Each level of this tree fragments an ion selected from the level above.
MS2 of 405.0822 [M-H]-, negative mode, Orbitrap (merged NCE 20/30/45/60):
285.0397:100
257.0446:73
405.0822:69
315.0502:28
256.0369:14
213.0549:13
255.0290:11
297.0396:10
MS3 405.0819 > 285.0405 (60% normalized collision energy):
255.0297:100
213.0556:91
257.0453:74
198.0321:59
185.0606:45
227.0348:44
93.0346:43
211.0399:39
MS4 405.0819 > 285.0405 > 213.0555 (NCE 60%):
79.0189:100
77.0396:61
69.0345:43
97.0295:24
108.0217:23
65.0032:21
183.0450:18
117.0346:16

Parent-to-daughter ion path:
C19H17O10- -(C4H8O4)-> C15H9O6- -(C2O3)-> C13H9O3-
1. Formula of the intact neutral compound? C19H18O10
2. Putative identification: Neolancerin
3. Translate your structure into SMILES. O=c1c2cc(O)ccc2oc2cc(O)c(C3OC(CO)C(O)C(O)C3O)c(O)c12
